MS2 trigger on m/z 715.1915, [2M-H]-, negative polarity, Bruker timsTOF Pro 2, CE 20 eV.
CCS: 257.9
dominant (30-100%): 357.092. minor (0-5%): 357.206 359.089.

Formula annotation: C18H18N2O4S
